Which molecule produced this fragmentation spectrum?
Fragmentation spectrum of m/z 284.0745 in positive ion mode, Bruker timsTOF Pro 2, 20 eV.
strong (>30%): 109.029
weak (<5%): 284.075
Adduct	[M+H]+
Formula	C16H13NO2S
Smiles	s1cccc1-c1ccccc1NC(=O)c1ccoc1C
